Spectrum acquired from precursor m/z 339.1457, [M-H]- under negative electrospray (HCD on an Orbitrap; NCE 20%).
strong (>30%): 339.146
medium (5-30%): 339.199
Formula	C18H20N4O3
Rdbe	11
